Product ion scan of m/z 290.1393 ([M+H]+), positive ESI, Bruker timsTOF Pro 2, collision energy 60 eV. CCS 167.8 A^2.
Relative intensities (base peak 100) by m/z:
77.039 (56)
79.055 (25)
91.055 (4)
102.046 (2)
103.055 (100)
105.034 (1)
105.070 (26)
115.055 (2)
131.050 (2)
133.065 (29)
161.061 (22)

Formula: C16H19NO4
Smiles: O=C(O)C1CCCN(C(=O)c2ccc3c(c2)CCOC3)C1
